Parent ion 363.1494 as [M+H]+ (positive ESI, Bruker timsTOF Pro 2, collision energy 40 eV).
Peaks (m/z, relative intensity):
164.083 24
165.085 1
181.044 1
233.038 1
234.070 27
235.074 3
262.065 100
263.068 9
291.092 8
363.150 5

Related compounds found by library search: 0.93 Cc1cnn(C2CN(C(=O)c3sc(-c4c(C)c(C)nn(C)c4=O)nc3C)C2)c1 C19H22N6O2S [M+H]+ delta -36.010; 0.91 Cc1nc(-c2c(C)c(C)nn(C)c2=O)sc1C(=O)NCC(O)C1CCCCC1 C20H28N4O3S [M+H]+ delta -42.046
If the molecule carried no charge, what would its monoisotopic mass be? 362.1413
What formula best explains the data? C17H22N4O3S
Structure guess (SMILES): COC1(C)CN(C(=O)c2sc(-c3c(C)c(C)nn(C)c3=O)nc2C)C1
